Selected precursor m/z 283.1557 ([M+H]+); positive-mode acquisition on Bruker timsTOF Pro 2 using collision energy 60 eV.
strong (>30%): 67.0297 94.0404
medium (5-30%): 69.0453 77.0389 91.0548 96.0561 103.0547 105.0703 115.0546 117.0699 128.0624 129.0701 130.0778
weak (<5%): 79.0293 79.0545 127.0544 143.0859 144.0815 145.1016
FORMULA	C16H18N4O
SMILES	Cc1ccccc1C1CCN(C(=O)c2nccnc2N)C1
